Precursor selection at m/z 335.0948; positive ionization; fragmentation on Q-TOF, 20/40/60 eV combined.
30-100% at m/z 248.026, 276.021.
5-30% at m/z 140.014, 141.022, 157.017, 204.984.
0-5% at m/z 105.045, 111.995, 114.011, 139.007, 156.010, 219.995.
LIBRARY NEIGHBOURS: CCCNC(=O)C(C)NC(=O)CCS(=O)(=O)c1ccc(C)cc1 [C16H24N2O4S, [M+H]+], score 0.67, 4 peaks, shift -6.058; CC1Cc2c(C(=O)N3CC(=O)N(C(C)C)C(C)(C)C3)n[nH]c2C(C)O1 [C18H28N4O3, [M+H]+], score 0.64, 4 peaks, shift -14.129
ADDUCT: [M+H]+
NEUTRAL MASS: 334.0866
CANDIDATE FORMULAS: C20H15ClN2O (+0.7 ppm), C9H20ClFN4O4S (-0.8 ppm), C14H20Cl2F4 (-0.9 ppm), C12H19ClN4O3S (+2.6 ppm), C11H21Cl2FN2O4 (+3.8 ppm); 90 CHNOPSFCl formulas within 10 ppm
FORMULA: C12H19ClN4O3S
SMILES: CCCNC(=O)CNS(=O)(=O)c1cnc(NCC)c(Cl)c1
